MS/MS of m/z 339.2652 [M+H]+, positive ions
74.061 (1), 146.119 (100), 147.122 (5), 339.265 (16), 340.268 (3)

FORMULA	C19H34N2O3
PRECURSOR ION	C19H35N2O3+
SMILES	C(CO)N(C(=O)NC1CCC2(CCCCC2)CC1)C1CCOCC1
NAME	3-(2-hydroxyethyl)-3-(oxan-4-yl)-1-{spiro[5.5]undecan-3-yl}urea
INSTRUMENT	Bruker timsTOF Pro 2
COLLISION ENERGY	20 eV
CCS	190.6
